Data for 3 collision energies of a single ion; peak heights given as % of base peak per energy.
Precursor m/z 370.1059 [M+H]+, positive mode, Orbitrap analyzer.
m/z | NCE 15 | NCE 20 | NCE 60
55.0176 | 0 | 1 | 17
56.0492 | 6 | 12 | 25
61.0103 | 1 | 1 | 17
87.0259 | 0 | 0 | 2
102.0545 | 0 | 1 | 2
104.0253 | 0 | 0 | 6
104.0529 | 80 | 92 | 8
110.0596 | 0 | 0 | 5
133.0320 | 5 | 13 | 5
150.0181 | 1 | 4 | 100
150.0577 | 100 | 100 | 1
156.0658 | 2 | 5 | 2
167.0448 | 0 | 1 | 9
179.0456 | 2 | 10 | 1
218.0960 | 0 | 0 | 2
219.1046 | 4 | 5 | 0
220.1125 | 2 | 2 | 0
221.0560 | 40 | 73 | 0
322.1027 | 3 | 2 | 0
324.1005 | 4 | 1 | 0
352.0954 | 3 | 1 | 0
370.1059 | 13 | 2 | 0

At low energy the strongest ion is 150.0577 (C5H12NO2S+), but at high energy 150.0181 (C7H4NO3+) outgrows it.
Question: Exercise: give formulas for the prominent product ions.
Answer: 221.0560 C10H9N2O4+; 179.0456 C8H7N2O3+; 150.0577 C5H12NO2S+; 150.0181 C7H4NO3+; 133.0320 C5H9O2S+; 104.0529 C4H10NS+; 61.0103 C2H5S+; 56.0492 C3H6N+
Question: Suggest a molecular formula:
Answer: C15H19N3O6S
Question: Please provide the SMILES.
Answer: CSCCC(NC(=O)CCNC(=O)c1ccc([N+](=O)[O-])cc1)C(=O)O
